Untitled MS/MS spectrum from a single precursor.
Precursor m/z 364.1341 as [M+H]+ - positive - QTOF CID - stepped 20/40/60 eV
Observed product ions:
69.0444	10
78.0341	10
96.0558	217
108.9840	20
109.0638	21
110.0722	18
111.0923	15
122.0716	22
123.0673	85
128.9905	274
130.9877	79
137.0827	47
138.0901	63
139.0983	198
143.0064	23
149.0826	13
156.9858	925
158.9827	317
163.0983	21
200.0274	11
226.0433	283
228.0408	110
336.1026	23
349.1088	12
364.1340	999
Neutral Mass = 363.1262
Formula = C17H19ClFN5O
Rdbe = 10
Groups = amide, tertiary amine, aniline nitrogen, benzene ring, pyrrolidine, pyrimidine, aryl fluoride
Smiles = CN(Cc1nccc(N)n1)C1CCN(C(=O)c2ccc(F)c(Cl)c2)C1
